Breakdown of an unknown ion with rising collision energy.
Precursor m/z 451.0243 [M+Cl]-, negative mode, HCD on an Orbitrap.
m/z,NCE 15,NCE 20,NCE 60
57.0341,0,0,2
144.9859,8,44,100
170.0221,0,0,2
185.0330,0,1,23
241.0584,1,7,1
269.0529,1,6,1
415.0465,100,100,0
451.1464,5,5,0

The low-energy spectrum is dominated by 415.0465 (C18H12ClF4N2O3-), the high-energy spectrum by 144.9859 (C6H3ClFO-).
{"fragments": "415.0465 C18H12ClF4N2O3-, 185.0330 C8H4F3N2-, 144.9859 C6H3ClFO-", "formula": "C18H13ClF4N2O3", "class": "Benzene and substituted derivatives / Trifluoromethylbenzenes", "smiles": "CC(O)(COc1ccc(Cl)c(F)c1)C(=O)Nc1ccc(C#N)c(C(F)(F)F)c1", "name": "S-23"}
